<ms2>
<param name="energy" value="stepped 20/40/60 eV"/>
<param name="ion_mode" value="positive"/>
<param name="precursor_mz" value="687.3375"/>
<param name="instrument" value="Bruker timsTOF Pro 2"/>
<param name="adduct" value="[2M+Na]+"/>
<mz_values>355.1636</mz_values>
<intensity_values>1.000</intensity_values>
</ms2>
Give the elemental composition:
C18H24N2O4
For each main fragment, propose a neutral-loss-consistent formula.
355.1636 C18H24N2NaO4+
